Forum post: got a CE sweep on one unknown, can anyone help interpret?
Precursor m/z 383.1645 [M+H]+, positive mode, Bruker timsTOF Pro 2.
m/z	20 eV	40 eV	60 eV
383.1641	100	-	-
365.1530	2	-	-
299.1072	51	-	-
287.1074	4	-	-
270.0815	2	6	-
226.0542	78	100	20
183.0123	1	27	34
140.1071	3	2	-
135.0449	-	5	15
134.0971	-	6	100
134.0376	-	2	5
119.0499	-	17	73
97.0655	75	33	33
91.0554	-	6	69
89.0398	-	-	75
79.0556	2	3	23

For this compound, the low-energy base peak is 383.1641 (C18H27N2O5S+) and the high-energy base peak is 134.0971 (C9H12N+).
Question: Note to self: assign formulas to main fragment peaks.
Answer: 299.1072 C13H19N2O4S+, 226.0542 C10H12NO3S+, 183.0123 C8H7O3S+, 135.0449 C8H7O2+, 134.0971 C9H12N+, 119.0499 C8H7O+, 97.0655 C6H9O+, 91.0554 C7H7+
Question: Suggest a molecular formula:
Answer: C18H26N2O5S
Question: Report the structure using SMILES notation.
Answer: CCNS(=O)(=O)c1ccc(C)c(C(=O)N2CCOC3(CCCOC3)C2)c1
